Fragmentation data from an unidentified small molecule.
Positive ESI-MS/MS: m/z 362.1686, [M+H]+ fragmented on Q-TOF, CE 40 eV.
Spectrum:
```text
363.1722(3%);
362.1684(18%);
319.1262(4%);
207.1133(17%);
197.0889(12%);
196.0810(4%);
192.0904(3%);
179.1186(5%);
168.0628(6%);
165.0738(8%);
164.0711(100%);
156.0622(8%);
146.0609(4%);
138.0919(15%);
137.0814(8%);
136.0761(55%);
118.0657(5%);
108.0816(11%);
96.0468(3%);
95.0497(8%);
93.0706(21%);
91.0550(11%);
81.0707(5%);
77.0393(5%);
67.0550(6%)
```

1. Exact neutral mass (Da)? 361.1602
2. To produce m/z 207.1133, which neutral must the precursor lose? C8H7F2N
3. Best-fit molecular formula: C19H21F2N3O2
4. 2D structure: CC(C)c1cc(C(=O)N2CCN(c3cc(F)ccc3F)CC2)cc(O)n1
5. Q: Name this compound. 4-[4-(2,5-difluorophenyl)piperazine-1-carbonyl]-6-(propan-2-yl)pyridin-2-ol
